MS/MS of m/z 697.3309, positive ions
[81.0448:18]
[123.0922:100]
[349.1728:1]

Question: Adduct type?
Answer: [2M+H]+
Question: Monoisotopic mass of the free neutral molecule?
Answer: 348.1620
Question: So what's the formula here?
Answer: C17H24N4O2S
Question: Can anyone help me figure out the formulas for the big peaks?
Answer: 123.0922 C7H11N2+, 81.0448 C4H5N2+
Question: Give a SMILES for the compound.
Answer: Cc1c(NCc2nccn2C(C)C)cccc1S(=O)(=O)NC1CC1
Question: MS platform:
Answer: Bruker timsTOF Pro 2
Question: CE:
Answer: 60 eV
Question: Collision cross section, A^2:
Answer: 254.6
